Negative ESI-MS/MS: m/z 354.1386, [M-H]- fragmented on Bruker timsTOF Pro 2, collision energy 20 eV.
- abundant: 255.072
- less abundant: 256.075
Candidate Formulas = C17H25NO5S (+1.5 ppm), C12H23ClF5N3O (+2.5 ppm), C18H27ClNO2P (-2.6 ppm), C12H26ClN5O3S (+3.9 ppm), C16H28Cl2FNO2 (-6.3 ppm); 55 CHNOPSFCl formulas within 10 ppm
Formula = C17H25NO5S
Groups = methoxy, sulfonamide, benzene ring, morpholine
Smiles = COc1cccc(OC)c1S(=O)(=O)N1CC(C)(C)OC2CCCC21
